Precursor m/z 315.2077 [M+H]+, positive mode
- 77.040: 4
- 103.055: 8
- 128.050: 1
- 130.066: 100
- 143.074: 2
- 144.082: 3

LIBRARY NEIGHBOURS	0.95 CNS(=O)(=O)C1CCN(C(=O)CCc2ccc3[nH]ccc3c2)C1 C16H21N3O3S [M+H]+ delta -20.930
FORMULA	C19H26N2O2
SMILES	CC(C)N(C(=O)CCc1ccc2[nH]ccc2c1)C1CCOCC1
INSTRUMENT	Bruker timsTOF Pro 2
COLLISION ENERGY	60 eV
CCS	178.0
